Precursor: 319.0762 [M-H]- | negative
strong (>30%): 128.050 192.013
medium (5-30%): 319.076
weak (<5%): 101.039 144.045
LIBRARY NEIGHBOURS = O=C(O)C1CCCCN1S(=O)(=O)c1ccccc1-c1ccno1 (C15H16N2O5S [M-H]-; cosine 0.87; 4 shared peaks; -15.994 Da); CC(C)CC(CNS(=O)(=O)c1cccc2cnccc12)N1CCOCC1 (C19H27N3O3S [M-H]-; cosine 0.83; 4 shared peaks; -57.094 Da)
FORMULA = C15H16N2O4S
FRAGMENTS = 192.013 C9H6NO2S-; 128.050 C9H6N-
SMILES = CC1CCC(C(=O)O)N1S(=O)(=O)c1cccc2cnccc12
INSTRUMENT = Bruker timsTOF Pro 2
COLLISION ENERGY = 20/40/60 eV combined
CCS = 171.1
